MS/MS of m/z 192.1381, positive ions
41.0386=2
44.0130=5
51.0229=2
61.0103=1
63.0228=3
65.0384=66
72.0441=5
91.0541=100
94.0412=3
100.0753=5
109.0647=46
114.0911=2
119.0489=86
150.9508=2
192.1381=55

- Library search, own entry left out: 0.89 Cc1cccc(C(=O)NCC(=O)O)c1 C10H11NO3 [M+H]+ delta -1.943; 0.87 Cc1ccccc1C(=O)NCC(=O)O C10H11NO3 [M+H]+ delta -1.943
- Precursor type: [M+H]+
- Predicted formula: C12H17NO
- MS2 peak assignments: 119.0489 C8H7O+, 100.0753 C5H10NO+, 91.0541 C7H7+, 72.0441 C3H6NO+
- Identify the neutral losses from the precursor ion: C4H11N (diethylamine) to 119.0489
- Which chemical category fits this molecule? Benzenoids > Benzene and substituted derivatives > Toluenes
- Functional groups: amide, benzene ring
- Structural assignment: CCN(CC)C(=O)c1cccc(C)c1
- Name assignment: Diethyltoluamide
- Which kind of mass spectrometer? Orbitrap ID-X, MSn scans merged into one pseudo-MS2
- CE: NCE 20/30/40/60 merged
